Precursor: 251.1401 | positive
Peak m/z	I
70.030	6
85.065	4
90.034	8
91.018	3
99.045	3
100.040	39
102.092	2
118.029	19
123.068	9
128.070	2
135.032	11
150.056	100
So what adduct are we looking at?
[M+H]+
Assigned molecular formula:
C13H18N2O3
Annotate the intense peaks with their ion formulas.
150.056 C8H8NO2+; 135.032 C7H5NO2+; 123.068 C7H9NO+; 118.029 C7H4NO+; 100.040 C4H6NO2+
Anyone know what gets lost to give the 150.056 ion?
C5H11NO
What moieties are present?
amide, methoxy, pyridine, pyrrolidine
Proposed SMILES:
N1(C(=O)Cc2ccc(OC)cn2)CCC(OC)C1
MS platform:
Bruker timsTOF Pro 2
Energy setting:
40 eV
Collision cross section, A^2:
161.0
